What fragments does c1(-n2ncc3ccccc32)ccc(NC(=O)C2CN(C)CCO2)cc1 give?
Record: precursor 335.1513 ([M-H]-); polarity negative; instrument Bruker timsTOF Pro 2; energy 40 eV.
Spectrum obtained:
102.0353 <12>[C7H4N-] 191.0635 <5>[C13H7N2-] 208.0881 <100> 234.0658 <13> 234.0724 <2> 335.1521 <21>[C19H19N4O2-]
